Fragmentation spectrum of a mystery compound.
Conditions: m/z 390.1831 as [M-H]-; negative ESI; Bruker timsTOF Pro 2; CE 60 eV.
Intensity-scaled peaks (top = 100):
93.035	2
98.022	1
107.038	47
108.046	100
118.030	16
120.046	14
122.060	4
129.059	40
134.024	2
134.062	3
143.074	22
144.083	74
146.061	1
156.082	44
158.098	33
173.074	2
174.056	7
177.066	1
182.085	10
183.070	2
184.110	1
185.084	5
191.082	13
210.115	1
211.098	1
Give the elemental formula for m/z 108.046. C6H6NO-. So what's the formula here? C23H25N3O3. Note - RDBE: 13. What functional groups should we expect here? amide; lactam; methoxy; benzene ring; indole. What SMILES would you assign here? CCc1cccc2c(CC(=O)NC3CCN(c4ccccc4OC)C3=O)c[nH]c12.
